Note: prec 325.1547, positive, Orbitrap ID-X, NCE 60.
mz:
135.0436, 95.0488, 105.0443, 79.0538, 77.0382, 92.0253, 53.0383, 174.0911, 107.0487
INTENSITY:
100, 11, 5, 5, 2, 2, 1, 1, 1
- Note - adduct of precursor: [M+H]+
- Which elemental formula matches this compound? C19H20N2O3
- SMILES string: COc1ccccc1C(=O)NC1CCN(c2ccc(C)cc2)C1=O
- Exam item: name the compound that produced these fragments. 2-methoxy-N-[1-(4-methylphenyl)-2-oxopyrrolidin-3-yl]benzamide
